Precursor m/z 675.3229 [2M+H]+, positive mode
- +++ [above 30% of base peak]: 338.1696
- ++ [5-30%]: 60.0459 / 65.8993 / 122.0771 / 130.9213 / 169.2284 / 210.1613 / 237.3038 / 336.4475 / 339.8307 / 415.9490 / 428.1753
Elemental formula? C20H20FN3O
Formula, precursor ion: C40H41F2N6O2+
Fragment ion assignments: 60.0459 C2H6NO+
Name: N-[(5-fluoro-1H-1,3-benzodiazol-2-yl)methyl]-2-methyl-1,2,3,4-tetrahydronaphthalene-2-carboxamide
In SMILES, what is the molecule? CC1(C(=O)NCc2nc3cc(F)ccc3[nH]2)CCc2ccccc2C1
Instrument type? Bruker timsTOF Pro 2
Energy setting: 20 eV
Collision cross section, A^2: 242.8
